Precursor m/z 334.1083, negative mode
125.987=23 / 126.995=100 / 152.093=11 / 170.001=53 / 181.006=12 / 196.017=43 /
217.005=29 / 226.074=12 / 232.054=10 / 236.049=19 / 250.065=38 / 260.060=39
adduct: [M-H]-
candidate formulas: C15H18ClN5O2 (+2.0 ppm), C21H18FNS (+3.5 ppm), C14H26NO2PS2 (+3.9 ppm), C17H18FNO5 (-4.0 ppm), C11H22N5O3PS (-7.5 ppm); 68 CHNOPSFCl formulas within 10 ppm
formula: C15H18ClN5O2
precursor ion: C15H17ClN5O2-
fragments: 196.017 C9H7ClNO2-; 170.001 C7H5ClNO2-; 126.995 C6H4ClO-
smiles: O=C(c1ccc(Cl)cc1OCC)N1CCCC(c2nn[nH]n2)C1
instrument: Bruker timsTOF Pro 2
collision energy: 40 eV
ccs: 179.9
